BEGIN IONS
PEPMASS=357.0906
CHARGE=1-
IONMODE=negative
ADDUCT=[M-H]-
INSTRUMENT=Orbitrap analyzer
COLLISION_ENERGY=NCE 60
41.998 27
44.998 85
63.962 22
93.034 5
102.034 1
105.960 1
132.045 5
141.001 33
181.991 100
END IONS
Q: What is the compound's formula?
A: C18H18N2O4S
Q: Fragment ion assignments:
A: 181.991 C7H4NO3S-, 141.001 C6H5O2S-, 132.045 C8H6NO-, 63.962 O2S-, 41.998 CNO-
